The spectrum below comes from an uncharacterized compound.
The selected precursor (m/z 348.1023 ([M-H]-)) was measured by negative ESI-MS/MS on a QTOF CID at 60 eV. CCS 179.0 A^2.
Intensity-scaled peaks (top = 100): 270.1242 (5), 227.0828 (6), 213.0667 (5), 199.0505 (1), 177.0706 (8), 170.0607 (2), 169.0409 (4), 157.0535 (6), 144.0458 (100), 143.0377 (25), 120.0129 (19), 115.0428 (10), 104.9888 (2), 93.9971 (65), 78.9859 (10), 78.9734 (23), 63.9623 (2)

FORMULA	C16H19N3O4S
SMILES	CC1CN(C(=O)c2c[nH]c3ccccc3c2=O)CCN1S(C)(=O)=O
